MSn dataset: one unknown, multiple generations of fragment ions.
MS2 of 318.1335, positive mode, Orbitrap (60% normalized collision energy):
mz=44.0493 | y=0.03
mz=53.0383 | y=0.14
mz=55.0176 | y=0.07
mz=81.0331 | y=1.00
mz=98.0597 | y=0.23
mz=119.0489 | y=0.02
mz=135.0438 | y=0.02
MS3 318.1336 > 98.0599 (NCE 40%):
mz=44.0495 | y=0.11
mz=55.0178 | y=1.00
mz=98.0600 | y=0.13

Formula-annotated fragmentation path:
C17H20NO5+ -(C12H12O4)-> C5H8NO+
adduct: [M+H]+
formula: C17H19NO5
smiles: COCCN(Cc1ccoc1)C(=O)C1COc2ccccc2O1
